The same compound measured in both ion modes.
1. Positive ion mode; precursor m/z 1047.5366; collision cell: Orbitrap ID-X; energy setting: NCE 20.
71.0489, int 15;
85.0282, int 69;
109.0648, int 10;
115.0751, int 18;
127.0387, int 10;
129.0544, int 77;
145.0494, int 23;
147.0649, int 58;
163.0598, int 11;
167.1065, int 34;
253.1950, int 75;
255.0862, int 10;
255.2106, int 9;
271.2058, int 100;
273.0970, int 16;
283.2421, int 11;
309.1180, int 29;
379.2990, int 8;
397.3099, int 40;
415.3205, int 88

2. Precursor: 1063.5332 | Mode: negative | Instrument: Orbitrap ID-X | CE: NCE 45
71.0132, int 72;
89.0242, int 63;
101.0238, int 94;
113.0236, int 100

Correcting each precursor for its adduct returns 1064.5399 from 1047.5366 as [M+H-H2O]+, 1064.5405 from 1063.5332 as [M-H]-.
Formula: C51H84O23
Fragments: from the [M-H]- precursor, 101.0238 C4H5O3-; 89.0242 C3H5O3-; 71.0132 C3H3O2-
Smiles: C1(O)C(O)C(CO)OC(OC2C(O)C(CO)OC(OC3CCC4(C)C(=CCC5C4CCC4(C)C5CC5OC(O)(CCC(C)COC6OC(CO)C(O)C(O)C6O)C(C)C54)C3)C2OC2OC(C)C(O)C(O)C2O)C1O
Main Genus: Dioscorea
